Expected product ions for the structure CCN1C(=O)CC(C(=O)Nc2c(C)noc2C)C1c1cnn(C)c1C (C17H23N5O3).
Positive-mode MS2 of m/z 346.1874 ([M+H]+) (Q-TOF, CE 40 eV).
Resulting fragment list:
5-30%: 234.1246	152.1189	149.0719	133.0769	112.0763	109.0769
above 30% of base peak: 206.1295	190.0982	163.0873	161.0721	135.0922	123.0560
CCS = 189.7
